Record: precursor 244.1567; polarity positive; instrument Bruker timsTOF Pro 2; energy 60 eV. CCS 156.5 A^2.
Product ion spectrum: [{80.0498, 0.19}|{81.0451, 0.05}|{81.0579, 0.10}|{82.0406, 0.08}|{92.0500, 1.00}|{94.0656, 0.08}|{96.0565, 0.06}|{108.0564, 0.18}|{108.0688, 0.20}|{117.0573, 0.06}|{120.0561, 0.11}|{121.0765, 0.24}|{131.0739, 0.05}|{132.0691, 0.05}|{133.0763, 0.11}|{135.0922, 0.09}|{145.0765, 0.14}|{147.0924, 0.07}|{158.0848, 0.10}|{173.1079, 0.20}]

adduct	[M+H]+
formula	C13H17N5
smiles	Cc1cccc(N2CCC(c3nnc[nH]3)CC2)n1
